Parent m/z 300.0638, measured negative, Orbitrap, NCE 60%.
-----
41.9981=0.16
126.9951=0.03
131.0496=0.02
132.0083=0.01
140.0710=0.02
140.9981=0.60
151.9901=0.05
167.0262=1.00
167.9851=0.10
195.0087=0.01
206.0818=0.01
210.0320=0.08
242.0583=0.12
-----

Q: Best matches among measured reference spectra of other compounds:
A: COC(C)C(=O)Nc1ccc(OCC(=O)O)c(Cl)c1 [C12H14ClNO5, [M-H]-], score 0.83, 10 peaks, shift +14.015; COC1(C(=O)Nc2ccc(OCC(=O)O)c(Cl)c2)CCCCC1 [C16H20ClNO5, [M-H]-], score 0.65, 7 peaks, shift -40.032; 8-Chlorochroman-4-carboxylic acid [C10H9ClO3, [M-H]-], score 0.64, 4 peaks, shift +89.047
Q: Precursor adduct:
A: [M-H]-
Q: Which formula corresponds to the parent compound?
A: C13H16ClNO5
Q: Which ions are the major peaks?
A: 242.0583 C11H13ClNO3-, 210.0320 C10H9ClNO2-, 167.9851 C7H3ClNO2-, 151.9901 C7H3ClNO-, 41.9981 CNO-
Q: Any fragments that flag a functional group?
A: 41.9981 = cyanate
Q: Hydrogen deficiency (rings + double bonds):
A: 6
Q: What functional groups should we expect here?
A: carboxylic acid, amide, methoxy, benzene ring, aryl chloride
Q: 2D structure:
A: COC(C)(C)C(=O)Nc1ccc(OCC(=O)O)c(Cl)c1
